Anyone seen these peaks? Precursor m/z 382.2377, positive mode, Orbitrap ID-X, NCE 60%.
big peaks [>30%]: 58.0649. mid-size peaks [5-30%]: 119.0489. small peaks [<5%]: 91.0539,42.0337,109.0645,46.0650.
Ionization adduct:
[M+H]+
Monoisotopic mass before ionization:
381.2304
Assigned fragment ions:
119.0489 C8H7O+; 58.0649 C3H8N+
What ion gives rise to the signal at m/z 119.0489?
C8H7O+
Are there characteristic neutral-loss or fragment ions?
91.0539 = benzyl/tropylium; 58.0649 = dimethyliminium
Formula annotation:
C24H31NO3
Class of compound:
Phenylpropanoids and polyketides / Depsides and depsidones
Present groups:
ester; alcohol; tertiary amine; benzene ring
What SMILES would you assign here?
Cc1ccc(C(=O)Oc2ccc(C(CN(C)C)C3(O)CCCCC3)cc2)cc1
Assigned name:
Ansofaxine
